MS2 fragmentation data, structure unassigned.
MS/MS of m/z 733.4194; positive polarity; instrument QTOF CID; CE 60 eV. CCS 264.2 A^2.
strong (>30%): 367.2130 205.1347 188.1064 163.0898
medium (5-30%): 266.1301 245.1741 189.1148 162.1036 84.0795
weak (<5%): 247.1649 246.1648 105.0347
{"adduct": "[2M+H]+", "precursor_ion": "C42H53N8O4+", "formula": "C21H26N4O2", "rdbe": "11", "groups": "amide, benzene ring, piperidine, pyrazole", "smiles": "O=C(Cc1n[nH]c2c1CCCC2)NC1CCCN(C(=O)c2ccccc2)C1", "name": "N-(1-benzoylpiperidin-3-yl)-2-(4,5,6,7-tetrahydro-1H-indazol-3-yl)acetamide"}
